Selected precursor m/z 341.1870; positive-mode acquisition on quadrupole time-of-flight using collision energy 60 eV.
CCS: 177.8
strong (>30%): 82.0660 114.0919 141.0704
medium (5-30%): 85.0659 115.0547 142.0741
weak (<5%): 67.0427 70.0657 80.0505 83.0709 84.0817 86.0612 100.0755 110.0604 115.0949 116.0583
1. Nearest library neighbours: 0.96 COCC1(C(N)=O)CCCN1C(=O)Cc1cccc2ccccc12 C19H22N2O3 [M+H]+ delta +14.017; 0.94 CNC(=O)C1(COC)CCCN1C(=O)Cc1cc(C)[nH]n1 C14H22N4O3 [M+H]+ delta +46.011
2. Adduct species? [M+H]+
3. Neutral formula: C20H24N2O3
4. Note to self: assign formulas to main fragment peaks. 141.0704 C11H9+, 114.0919 C6H12NO+, 86.0612 C4H8NO+, 85.0659 C5H9O+, 82.0660 C5H8N+
5. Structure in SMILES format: CNC(=O)C1(COC)CCCN1C(=O)Cc1cccc2ccccc12
